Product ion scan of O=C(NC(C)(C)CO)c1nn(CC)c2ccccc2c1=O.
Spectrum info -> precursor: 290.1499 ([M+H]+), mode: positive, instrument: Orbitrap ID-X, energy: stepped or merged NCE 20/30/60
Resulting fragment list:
{(290.1503 22) "C15H20N3O3+" / (272.1400 49) "C15H18N3O2+" / (219.0766 100) / (218.0927 31) "C11H12N3O2+" / (200.0820 44) "C11H10N3O+" / (173.0710 45) "C10H9N2O+" / (172.0506 26) "C9H6N3O+" / (163.0501 27) / (145.0396 96) "C8H5N2O+" / (117.0447 7) "C7H5N2+" / (72.0806 17) "C4H10N+" / (55.0542 7) "C4H7+"}
